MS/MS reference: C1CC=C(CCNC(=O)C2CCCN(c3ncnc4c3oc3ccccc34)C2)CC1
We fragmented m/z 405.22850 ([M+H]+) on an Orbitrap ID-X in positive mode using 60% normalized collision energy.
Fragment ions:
67.05416:29 94.06509:9 109.10121:9 186.06644:4 187.05052:45 198.06642:20 212.08223:17 224.08241:20 225.09035:9 252.11362:100 262.09818:13 280.10886:54 297.13544:9 309.13522:14 377.19751:7 405.22919:22
